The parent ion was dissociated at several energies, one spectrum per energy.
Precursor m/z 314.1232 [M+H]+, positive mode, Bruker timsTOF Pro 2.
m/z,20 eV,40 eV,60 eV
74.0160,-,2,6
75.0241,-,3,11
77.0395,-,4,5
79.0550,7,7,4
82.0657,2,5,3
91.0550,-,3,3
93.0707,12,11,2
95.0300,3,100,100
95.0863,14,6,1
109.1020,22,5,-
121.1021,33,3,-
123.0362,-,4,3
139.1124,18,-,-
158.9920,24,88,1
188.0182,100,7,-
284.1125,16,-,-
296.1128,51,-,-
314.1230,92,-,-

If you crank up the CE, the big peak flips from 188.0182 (C7H7FNO2S+) to 95.0300 (C6H4F+).
1. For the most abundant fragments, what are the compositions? 296.1128 C15H19FNO2S+; 284.1125 C14H19FNO2S+; 188.0182 C7H7FNO2S+; 158.9920 C6H4FO2S+; 139.1124 C9H15O+; 109.1020 C8H13+; 95.0863 C7H11+; 95.0300 C6H4F+
2. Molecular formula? C15H20FNO3S
3. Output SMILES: c1ccc(F)cc1S(=O)(=O)N1CCC(C2CCCO2)CC1
4. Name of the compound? 1-(3-fluorobenzenesulfonyl)-4-(oxolan-2-yl)piperidine
